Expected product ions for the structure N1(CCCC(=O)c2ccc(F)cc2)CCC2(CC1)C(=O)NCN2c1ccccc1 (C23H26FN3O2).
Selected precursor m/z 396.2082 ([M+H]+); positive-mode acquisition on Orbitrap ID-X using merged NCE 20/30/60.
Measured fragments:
big peaks: 98.0599 123.0239 165.0711
mid-size peaks: 106.0650 262.1237 291.1506 396.2086
small peaks: 55.0540 70.0648 127.0866 194.0978 232.1447
